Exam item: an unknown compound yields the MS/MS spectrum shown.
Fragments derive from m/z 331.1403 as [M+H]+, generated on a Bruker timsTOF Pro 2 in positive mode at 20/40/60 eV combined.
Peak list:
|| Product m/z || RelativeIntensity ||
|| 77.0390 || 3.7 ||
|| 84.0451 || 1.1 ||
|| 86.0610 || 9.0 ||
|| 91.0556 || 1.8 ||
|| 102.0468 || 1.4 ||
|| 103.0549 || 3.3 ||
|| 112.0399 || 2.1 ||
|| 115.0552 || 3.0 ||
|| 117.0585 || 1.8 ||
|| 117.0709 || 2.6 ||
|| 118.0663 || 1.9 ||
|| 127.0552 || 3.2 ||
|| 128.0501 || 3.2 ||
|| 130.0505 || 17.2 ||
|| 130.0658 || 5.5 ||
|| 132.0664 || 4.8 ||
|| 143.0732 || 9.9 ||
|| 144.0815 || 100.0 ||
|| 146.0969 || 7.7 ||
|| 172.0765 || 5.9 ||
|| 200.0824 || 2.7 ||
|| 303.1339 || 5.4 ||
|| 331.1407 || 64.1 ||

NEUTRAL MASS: 330.1328
FRAGMENTS: 132.0664 C5H10NO3+; 130.0505 C5H8NO3+; 86.0610 C4H8NO+
FORMULA: C16H18N4O4
SMILES: Cc1c(CC(=O)N2CCOC(C(=O)O)C2)nnn1-c1ccccc1
